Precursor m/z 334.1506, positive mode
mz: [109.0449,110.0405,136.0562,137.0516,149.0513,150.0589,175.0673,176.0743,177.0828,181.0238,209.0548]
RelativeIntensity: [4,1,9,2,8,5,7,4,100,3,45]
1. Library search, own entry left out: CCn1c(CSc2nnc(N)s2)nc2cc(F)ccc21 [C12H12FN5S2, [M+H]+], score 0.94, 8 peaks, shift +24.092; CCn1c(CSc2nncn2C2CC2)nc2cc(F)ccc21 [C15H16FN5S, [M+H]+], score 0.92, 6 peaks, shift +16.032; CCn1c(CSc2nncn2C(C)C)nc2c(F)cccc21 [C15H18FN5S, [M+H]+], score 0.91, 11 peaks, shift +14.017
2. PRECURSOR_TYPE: [M+H]+
3. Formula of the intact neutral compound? C16H20FN5S
4. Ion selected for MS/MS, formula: C16H21FN5S+
5. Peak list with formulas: 209.0548 C10H10FN2S+; 177.0828 C10H10FN2+; 175.0673 C10H8FN2+; 150.0589 C8H7FN2+; 149.0513 C8H6FN2+
6. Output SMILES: CCn1c(CSc2nncn2C(C)(C)C)nc2c(F)cccc21
7. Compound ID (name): 2-{[(4-tert-butyl-4H-1,2,4-triazol-3-yl)sulfanyl]methyl}-1-ethyl-4-fluoro-1H-1,3-benzodiazole
8. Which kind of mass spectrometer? Bruker timsTOF Pro 2
9. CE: 40 eV
10. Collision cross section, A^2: 175.5
